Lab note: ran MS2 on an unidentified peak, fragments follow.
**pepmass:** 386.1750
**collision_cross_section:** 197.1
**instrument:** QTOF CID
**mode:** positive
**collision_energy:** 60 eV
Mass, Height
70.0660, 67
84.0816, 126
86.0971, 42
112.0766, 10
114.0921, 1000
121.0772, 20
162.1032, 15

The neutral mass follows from [M+H]+ as 386.1750 - 1.0073 = 385.1677 Da.
82 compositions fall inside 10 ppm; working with C20H24ClN5O (+2.0 ppm; RDBE 11).
Fragment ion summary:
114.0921 C6H12NO+, loss of C14H13ClN4
86.0971 C5H12N+, loss of C15H13ClN4O
84.0816 C5H10N+, loss of C15H15ClN4O
70.0660 C4H8N+, loss of C16H17ClN4O
Annotated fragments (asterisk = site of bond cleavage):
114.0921 *CCN1CCOCC1
Everything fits C(CNc1cc(C)nc2c(C)c(-c3ccc(Cl)cc3)nn12)N1CCOCC1, a C20H24ClN5O molecule.
